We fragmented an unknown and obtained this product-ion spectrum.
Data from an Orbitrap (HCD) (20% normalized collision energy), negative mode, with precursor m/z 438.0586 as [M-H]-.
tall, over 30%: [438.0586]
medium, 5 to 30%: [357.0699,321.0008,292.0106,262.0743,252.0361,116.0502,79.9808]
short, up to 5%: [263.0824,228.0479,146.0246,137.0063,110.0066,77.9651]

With [M-H]- as the ion type, we get M = 438.0586 + 1.0073 = 439.0659.
Considering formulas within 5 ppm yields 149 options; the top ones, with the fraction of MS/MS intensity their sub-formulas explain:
C21H17N3O4S2 -0.4 ppm, 100%
C15H16F3N3O7S -0.5 ppm, 100%
C12H19FN7O4PS2 -0.6 ppm, 100%
C19H11F2N7O2S -1.0 ppm, 100%
C13H19ClFN7O3S2 -1.0 ppm, 100%
Candidate C21H17N3O4S2 preferred (-0.4 ppm, RDBE 15); candidates such as C15H16F3N3O7S achieve the same coverage only with more heteroatom kinds.
Explained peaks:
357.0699 C21H13N2O2S-, loss of H3NO2S
116.0502 C8H6N-, loss of C13H10N2O4S2
79.9808 H2NO2S-, loss of C21H14N2O2S
The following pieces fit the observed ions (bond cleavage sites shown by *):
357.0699 *c1ccc(CNC(=O)c2ccccc2-c2ncc(-c3ccccc3)o2)s1
79.9808 *S(N)(=O)=O
Spectrum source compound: NS(=O)(=O)c1ccc(CNC(=O)c2ccccc2-c2ncc(-c3ccccc3)o2)s1, C21H17N3O4S2.
